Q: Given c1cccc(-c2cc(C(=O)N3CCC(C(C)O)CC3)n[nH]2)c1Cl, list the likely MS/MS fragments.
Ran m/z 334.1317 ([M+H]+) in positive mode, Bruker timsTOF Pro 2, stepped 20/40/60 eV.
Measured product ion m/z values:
mz,intensity
112.113,3
114.047,2
123.000,4
149.016,9
150.012,27
205.017,100
223.028,3
234.044,7
316.122,8
334.133,58
